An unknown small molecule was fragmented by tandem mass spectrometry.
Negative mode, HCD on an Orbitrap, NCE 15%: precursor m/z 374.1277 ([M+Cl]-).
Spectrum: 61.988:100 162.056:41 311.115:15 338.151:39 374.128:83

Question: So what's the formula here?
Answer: C19H21N3O3
Question: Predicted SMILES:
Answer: CN1C(=O)CCc2cc(NC(=O)NCC(O)c3ccccc3)ccc21
